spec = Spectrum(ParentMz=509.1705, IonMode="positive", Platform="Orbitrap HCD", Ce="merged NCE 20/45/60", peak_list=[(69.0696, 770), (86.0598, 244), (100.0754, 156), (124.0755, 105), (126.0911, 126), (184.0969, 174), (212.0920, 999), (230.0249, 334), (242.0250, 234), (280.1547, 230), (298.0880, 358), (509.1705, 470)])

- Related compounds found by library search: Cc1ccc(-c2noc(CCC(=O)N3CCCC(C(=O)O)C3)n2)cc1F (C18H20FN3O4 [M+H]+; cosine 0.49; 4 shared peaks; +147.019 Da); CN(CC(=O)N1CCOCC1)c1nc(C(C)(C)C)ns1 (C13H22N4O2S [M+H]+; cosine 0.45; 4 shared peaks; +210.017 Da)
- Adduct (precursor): [M+H]+
- Formulas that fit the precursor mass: C22H26ClFN6O5 (-1.0 ppm), C25H33ClN2O3S2 (+2.2 ppm), C25H27F3N2O4S (-2.2 ppm); 215 CHNOPSFCl formulas within 5 ppm
- What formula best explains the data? C25H27F3N2O4S
- Translate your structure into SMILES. O=c1cc(CN2CCOCC2)occ1OCCCCCSc1ccnc2cc(C(F)(F)F)ccc12
